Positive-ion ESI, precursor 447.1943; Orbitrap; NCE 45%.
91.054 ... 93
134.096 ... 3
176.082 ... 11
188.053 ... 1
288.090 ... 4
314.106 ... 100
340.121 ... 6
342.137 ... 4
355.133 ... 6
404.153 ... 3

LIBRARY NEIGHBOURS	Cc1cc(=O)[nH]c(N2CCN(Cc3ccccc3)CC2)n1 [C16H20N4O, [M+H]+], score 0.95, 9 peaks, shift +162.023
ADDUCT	[M+H]+
CANDIDATE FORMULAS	C26H27ClN4O (-0.7 ppm), C13H26ClF3N10O2 (-2.4 ppm), C21H29F3N2O3S (+4.3 ppm), C27H30N2S2 (+4.4 ppm); 98 CHNOPSFCl formulas within 5 ppm
FORMULA	C26H27ClN4O
SMILES	Cc1nc(N2CCN(Cc3ccccc3)CC2)nc2c1C(=O)CC(c1ccc(Cl)cc1)C2
NAME	2-(4-benzylpiperazin-1-yl)-7-(4-chlorophenyl)-4-methyl-7,8-dihydroquinazolin-5(6H)-one
